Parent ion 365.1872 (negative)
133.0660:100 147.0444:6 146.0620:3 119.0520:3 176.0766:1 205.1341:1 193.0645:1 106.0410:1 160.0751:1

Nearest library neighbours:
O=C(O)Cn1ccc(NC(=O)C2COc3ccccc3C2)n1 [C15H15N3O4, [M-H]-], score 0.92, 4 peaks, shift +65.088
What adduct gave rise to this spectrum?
[M-H]-
Formula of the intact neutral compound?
C22H26N2O3
Write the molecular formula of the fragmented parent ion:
C22H25N2O3-
Fragment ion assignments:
147.0444 C9H7O2-; 146.0620 C9H8NO-; 133.0660 C9H9O-
Total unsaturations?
11
In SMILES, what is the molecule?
CCC(C)NC(=O)c1cccc(CNC(=O)C2COc3ccccc3C2)c1
Instrument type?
Bruker timsTOF Pro 2
Energy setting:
40 eV
CCS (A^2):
194.7
